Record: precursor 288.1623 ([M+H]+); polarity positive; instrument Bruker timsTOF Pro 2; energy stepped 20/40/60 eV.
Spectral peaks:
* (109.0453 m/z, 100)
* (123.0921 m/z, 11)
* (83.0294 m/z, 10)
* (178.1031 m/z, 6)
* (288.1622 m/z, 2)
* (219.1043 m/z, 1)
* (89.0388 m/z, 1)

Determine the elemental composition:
C15H18FN5
Structure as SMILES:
Fc1ccc(CN(Cc2nnnn2C2CC2)C2CC2)cc1
